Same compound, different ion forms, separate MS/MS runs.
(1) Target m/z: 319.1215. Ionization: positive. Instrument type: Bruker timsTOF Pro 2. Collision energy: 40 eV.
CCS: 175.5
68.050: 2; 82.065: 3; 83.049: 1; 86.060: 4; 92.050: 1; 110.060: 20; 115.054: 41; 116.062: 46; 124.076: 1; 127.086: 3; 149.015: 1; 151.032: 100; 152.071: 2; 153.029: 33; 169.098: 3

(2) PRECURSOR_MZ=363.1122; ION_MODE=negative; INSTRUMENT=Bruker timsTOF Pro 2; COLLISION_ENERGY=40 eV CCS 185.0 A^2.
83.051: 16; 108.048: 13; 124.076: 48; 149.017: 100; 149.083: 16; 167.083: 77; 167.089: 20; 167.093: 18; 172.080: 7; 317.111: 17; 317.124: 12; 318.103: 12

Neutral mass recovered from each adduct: 318.1142 from 319.1215 as [M+H]+; 318.1140 from 363.1122 as [M+HCOO]-.
FORMULA: C17H19ClN2O2
FRAGMENTS: from the [M+HCOO]- precursor, 317.111 C17H18ClN2O2-, 172.080 C11H10NO-, 149.017 C9H6Cl-, 108.048 C6H6NO-, 83.051 C5H7O-
SMILES: C1Cc2c(Cl)cccc2C1NC(=O)CCc1c(C)noc1C
